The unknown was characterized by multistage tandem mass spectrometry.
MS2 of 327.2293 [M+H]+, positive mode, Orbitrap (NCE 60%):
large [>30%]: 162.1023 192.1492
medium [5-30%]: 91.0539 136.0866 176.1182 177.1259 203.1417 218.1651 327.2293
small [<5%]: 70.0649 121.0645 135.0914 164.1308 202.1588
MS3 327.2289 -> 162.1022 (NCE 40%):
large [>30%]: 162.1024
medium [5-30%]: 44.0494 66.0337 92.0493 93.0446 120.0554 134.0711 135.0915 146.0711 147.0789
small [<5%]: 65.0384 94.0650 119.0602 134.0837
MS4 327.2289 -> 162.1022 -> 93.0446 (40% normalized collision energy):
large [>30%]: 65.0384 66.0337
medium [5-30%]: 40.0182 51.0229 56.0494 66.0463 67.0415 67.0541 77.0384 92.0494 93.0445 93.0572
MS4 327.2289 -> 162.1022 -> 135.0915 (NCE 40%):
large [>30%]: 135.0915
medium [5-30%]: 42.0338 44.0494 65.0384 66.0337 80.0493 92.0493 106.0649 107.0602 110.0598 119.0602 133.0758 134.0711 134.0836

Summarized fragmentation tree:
C18H27N6+ -(C9H15N3)-> C9H12N3+ -(C4H7N)-> C5H5N2+
C18H27N6+ -(C9H15N3)-> C9H12N3+ -(CHN)-> C8H11N2+
- Neutral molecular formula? C18H26N6
- Canonical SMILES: Cc1nc(N2CCN(c3ncncc3C)CC2)cc(C(C)(C)C)n1
